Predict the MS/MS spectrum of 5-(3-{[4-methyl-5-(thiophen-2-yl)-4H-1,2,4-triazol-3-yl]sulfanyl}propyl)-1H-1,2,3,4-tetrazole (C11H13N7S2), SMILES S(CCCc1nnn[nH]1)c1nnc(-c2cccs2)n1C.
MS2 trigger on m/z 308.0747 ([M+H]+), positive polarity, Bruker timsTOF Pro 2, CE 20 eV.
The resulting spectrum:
238.048   1.00 <C10H12N3S2+> | 263.044   0.45 | 217.055   0.43 | 198.015   0.38 <C7H8N3S2+> | 192.058   0.24 | 211.017   0.15 | 166.045   0.15 | 197.009   0.12 <C7H7N3S2+> | 280.070   0.12
CCS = 168.5
